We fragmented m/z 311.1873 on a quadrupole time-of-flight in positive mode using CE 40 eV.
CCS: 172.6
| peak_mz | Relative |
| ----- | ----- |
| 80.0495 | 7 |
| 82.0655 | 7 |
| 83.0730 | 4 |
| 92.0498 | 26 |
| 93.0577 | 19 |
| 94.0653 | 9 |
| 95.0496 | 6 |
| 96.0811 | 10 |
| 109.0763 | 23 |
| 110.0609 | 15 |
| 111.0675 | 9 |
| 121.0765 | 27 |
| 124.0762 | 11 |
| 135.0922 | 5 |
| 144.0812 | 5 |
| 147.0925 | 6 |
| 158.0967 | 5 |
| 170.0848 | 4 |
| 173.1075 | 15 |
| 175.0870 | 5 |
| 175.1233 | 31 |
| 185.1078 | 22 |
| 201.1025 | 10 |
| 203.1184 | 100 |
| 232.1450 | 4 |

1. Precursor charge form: [M+H]+
2. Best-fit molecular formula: C18H22N4O
3. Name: N-(6-methylpyridin-2-yl)-1-[(pyridin-2-yl)methyl]piperidine-4-carboxamide
4. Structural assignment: Cc1cccc(NC(=O)C2CCN(Cc3ccccn3)CC2)n1
